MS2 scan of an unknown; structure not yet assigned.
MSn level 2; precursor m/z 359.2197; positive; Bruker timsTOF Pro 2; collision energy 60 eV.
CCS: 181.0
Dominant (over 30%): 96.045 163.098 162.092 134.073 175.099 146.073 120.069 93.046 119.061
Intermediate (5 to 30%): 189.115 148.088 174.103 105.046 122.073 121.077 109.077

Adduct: [M+H]+
Formula: C18H26N6O2
Smiles: Cc1cc(CNC2CCN(c3nc(C(=O)N(C)C)nc(C)c3C)C2)on1
